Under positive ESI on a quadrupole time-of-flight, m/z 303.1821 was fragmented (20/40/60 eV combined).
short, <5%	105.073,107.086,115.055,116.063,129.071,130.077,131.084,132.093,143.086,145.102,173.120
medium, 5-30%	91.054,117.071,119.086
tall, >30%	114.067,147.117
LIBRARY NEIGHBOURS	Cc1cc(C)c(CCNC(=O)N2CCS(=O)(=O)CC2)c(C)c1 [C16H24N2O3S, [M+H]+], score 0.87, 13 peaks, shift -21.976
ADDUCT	[M+H]+
FORMULA	C16H22N4O2
FRAGMENTS	147.117 C11H15+; 119.086 C9H11+; 114.067 C4H8N3O+
DIAGNOSTIC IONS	91.054 = benzyl/tropylium
SMILES	c1c(C)cc(C)c(CCNC(=O)NCc2noc(C)n2)c1C
